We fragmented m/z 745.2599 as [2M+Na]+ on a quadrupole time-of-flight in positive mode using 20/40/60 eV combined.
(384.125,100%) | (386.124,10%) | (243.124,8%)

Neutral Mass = 361.1348
Formula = C19H23NO4S
